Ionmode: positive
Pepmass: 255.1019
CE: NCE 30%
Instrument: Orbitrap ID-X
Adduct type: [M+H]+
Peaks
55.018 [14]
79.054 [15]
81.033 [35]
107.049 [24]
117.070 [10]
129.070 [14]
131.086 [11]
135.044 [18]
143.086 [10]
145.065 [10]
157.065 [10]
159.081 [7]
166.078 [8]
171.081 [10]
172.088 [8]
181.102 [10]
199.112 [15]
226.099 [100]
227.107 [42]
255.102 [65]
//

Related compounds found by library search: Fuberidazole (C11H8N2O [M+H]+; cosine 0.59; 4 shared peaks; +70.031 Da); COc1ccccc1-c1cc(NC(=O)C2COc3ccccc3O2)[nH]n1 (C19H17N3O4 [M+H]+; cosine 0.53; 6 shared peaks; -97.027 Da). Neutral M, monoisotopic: 254.0943. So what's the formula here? C16H14O3. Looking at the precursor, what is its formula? C16H15O3+. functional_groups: ketone, furan. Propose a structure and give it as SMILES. O=C1C(=Cc2ccco2)CCCC1=Cc1ccco1.
